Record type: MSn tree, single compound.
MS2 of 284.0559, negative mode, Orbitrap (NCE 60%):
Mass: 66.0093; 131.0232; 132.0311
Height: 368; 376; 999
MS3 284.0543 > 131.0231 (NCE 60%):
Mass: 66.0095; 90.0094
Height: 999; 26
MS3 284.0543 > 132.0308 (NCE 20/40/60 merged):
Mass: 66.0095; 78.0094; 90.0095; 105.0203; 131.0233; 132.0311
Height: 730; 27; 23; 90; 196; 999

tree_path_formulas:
C10H11ClN5O3- -(C5H10ClO3)-> C5HN5-
C10H11ClN5O3- -(C5H9ClO3)-> C5H2N5-
1. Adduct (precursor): [M-H]-
2. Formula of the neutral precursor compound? C10H12ClN5O3
3. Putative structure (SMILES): Nc1nc(Cl)nc2c1ncn2C1CC(O)C(CO)O1
4. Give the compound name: Cladribine
